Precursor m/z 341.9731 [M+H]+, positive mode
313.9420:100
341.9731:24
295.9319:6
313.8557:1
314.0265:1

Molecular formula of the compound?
C11H8IN3O2
Precursor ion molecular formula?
C11H9IN3O2+
Which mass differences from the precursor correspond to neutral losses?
C2H4 (ethylene) to 313.9420, C2H6O (ethanol) to 295.9319
Which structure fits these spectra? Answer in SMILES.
CCOC(=O)c1nc2c(C#N)cccn2c1I
Instrument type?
Orbitrap ID-X
Energy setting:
NCE 20
